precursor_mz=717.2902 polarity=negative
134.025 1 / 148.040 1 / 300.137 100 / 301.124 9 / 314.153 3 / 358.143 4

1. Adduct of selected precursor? [2M-H]-
2. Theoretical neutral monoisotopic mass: 359.1481
3. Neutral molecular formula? C18H21N3O5
4. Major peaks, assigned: 358.143 C18H20N3O5-, 300.137 C16H18N3O3-
5. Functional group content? carboxylic acid; amide; benzene ring; pyrazole
6. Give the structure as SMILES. Cc1cc(C(=O)Nc2cccc(OCC(=O)O)c2)n(C2CCOCC2)n1
7. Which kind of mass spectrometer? Bruker timsTOF Pro 2
8. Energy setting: 60 eV
9. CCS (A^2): 262.1
